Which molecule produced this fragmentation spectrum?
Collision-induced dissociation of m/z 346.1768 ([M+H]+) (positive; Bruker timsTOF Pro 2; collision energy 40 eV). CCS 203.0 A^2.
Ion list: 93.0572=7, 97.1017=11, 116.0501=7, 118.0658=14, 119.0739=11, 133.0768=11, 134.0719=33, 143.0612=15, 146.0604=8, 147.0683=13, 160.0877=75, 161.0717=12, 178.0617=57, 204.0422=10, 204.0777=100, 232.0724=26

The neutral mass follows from [M+H]+ as 346.1768 - 1.0073 = 345.1695 Da.
47 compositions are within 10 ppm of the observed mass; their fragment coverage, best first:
C18H23N3O4 +1.9 ppm, 100%
C16H20FN7O -5.3 ppm, 91%
C16H25F2N3OS +2.6 ppm, 83%
The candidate C18H23N3O4 wins on explained fragment intensity; error +1.9 ppm, RDBE 9.
Observed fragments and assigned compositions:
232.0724 C11H10N3O3+, loss of C7H14O
204.0777 C10H10N3O2+, loss of C8H14O2
204.0422 C9H6N3O3+, loss of C9H18O
178.0617 C8H8N3O2+, loss of C10H16O2
147.0683 C9H9NO+, loss of C9H15N2O3
134.0719 C7H8N3+, loss of C11H16O4
119.0739 C8H9N+, loss of C10H15N2O4
118.0658 C8H8N+, loss of C10H16N2O4
97.1017 C7H13+, loss of C11H11N3O4
Fragment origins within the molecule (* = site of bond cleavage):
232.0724 *C(C)C(=O)Nc1cccc(-c2noc(=O)[nH]2)c1
204.0422 *C(=O)Nc1cccc(-c2noc(=O)[nH]2)c1
178.0617 *Nc1cccc(-c2noc(=O)[nH]2)c1
147.0683 *c1cccc(NC(=O)C(*)C)c1
Confirmed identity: 2-[(3-methylcyclohexyl)oxy]-N-[3-(5-oxo-4,5-dihydro-1,2,4-oxadiazol-3-yl)phenyl]propanamide, C18H23N3O4, CC1CCCC(OC(C)C(=O)Nc2cccc(-c3noc(=O)[nH]3)c2)C1
